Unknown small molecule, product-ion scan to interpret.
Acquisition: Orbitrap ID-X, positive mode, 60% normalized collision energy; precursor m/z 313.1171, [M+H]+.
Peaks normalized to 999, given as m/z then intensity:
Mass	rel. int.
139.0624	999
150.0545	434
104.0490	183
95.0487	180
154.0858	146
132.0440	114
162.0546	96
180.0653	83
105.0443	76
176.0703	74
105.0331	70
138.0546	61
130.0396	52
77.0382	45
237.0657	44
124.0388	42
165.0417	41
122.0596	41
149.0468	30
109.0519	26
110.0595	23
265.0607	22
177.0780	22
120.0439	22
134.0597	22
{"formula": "C17H16N2O4", "smiles": "c1(OC)ccc(OC)cc1NC(=O)Cc1noc2ccccc12"}
